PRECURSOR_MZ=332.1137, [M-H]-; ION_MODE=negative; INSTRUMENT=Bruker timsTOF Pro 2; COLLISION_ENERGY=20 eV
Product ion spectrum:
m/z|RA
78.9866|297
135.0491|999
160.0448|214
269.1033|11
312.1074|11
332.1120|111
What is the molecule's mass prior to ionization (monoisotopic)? 333.1210. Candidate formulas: C15H21F2NO3S (-0.1 ppm), C11H25Cl2N3O4 (-3.7 ppm), C18H15N5O2 (-4.8 ppm), C13H18F3N5S (-7.6 ppm), C11H23ClF2N3O2P (+7.6 ppm); 58 CHNOPSFCl formulas within 10 ppm. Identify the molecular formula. C15H21F2NO3S. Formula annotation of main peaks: 135.0491 C5H11O2S-; 78.9866 CH3O2S-. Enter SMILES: CCC(NC(=O)CS(=O)(=O)CC(C)C)c1ccc(F)cc1F.
